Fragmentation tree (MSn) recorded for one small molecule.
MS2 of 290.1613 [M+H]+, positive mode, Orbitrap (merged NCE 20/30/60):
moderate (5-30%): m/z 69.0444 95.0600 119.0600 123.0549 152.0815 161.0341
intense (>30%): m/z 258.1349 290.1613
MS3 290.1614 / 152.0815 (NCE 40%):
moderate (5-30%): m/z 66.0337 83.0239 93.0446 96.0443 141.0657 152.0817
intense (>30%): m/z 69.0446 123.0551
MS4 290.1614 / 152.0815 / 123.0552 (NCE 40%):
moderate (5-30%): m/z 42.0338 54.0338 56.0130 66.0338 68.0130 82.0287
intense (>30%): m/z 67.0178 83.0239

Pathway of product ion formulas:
C14H20N5O2+, minus C7H10N2O gives C7H10N3O+, minus CH3N gives C6H7N2O+
Q: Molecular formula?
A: C14H19N5O2
Q: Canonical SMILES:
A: COc1cc(C)nc(N2CC(OC)(c3ccnn3C)C2)n1
